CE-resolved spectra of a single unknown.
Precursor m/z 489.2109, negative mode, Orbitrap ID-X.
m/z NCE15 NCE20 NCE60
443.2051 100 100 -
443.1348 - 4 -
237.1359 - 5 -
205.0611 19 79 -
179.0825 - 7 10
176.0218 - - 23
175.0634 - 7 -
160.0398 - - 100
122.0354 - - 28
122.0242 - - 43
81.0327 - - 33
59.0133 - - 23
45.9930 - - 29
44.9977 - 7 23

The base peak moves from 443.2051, C21H27N6O5-, at the lowest energy to 160.0398, C9H6NO2-, at the highest.
Adduct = [M+HCOO]-
Fragments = 443.2051 C21H27N6O5-, 205.0611 C10H9N2O3-, 160.0398 C9H6NO2-, 122.0354 C5H4N3O-, 122.0242 C6H4NO2-, 81.0327 C3H3N3-, 45.9930 NO2-
Formula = C21H28N6O5
Smiles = CCC(NC(=O)Nc1cnn(CC(=O)N2CC(C)OC(C)C2)c1)c1cccc([N+](=O)[O-])c1
